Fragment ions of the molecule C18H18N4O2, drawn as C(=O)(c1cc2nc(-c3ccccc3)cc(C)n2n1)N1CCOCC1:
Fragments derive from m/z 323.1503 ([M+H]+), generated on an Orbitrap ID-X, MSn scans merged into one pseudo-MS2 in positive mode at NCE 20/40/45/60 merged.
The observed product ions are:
# > 30 %
254.092	323.151
# 5–30 %
70.029	78.034	114.055	115.054	140.049	142.065	181.076	208.087	236.082
# ≤ 5 %
42.034	102.046	103.042	143.073	193.063
